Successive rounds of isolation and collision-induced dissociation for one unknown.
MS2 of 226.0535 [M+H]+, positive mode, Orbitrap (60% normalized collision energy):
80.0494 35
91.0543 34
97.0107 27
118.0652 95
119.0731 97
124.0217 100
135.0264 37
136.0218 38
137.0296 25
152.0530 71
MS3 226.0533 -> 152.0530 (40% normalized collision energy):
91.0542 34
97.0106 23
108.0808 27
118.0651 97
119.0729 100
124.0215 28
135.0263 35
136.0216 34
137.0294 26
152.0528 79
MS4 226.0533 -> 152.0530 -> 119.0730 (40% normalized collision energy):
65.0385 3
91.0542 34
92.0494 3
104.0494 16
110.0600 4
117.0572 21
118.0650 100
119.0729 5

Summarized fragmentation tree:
C10H12NO3S+ -(C2H2O3)-> C8H10NS+ -(HS)-> C8H9N+
Which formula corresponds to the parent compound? C10H11NO3S. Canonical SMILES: O=C(O)CN1C(=O)CCCc2sccc21. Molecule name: 2-{5-oxo-4H,5H,6H,7H,8H-thieno[3,2-b]azepin-4-yl}acetic acid.
